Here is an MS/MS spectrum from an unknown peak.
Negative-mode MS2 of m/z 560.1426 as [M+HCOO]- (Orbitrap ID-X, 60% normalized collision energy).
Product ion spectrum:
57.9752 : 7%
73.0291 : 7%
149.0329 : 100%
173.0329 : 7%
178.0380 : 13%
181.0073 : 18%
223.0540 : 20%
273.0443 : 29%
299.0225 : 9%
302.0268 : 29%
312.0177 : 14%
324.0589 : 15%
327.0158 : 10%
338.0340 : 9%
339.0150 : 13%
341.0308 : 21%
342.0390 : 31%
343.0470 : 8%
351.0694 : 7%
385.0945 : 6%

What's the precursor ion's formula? C22H25F3N5O7S-. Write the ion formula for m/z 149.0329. C5H4F3N2-. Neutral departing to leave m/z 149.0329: C17H21N3O7S. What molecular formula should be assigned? C21H24F3N5O5S. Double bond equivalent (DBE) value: 11. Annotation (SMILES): Cc1[nH]nc(C(F)(F)F)c1Cc1sc2c(c1C(=O)N1CC(C)(O)CO1)c(=O)n(C)c(=O)n2C(C)C.
